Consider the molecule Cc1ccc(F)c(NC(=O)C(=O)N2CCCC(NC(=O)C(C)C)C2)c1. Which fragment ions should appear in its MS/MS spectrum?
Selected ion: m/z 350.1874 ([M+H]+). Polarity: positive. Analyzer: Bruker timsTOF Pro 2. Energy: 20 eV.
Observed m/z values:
idx;mass/charge;Int.;Ion
1;84.081;11.7;C5H10N+
2;110.060;5.0;C6H8NO+
3;127.087;10.5;C6H11N2O+
4;197.129;43.5;
5;262.135;4.8;C14H17FN3O+
6;263.119;17.6;C14H16FN2O2+
7;280.146;94.8;C14H19FN3O2+
8;350.188;100.0;C18H25FN3O3+
